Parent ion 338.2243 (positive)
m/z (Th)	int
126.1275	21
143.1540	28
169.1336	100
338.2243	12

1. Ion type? [M+H]+
2. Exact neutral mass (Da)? 337.2166
3. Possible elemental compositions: C20H32ClNO (-0.6 ppm), C18H28FN3O2 (+1.4 ppm), C17H33ClFNO2 (-4.0 ppm), C10H27N9O4 (-4.7 ppm); 10 CHNOPSFCl formulas within 5 ppm
4. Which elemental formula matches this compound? C18H28FN3O2
5. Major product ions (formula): 169.1336 C9H17N2O+, 143.1540 C8H19N2+, 126.1275 C8H16N+
6. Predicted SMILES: c1cc(C(CO)CNC(=O)NCC2CCCCN2CC)ccc1F
7. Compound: 3-[(1-ethylpiperidin-2-yl)methyl]-1-[2-(4-fluorophenyl)-3-hydroxypropyl]urea
8. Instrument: Orbitrap ID-X
9. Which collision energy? NCE 30
